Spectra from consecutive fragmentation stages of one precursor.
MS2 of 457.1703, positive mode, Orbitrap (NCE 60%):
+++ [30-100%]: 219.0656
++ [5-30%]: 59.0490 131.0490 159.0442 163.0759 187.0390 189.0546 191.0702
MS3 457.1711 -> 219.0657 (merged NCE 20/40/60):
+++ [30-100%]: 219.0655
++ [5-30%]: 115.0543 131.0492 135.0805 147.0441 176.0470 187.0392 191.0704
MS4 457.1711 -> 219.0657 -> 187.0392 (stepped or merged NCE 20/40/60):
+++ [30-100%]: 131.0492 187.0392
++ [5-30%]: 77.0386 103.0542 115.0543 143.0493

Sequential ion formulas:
C21H29O11+ -(C9H18O7)-> C12H11O4+ -(CH4O)-> C11H7O3+
{"adduct": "[M+H]+", "formula": "C21H28O11", "smiles": "COc1cc2oc(=O)ccc2cc1C(OC1OC(CO)C(O)C(O)C1O)C(O)C(C)(C)O"}
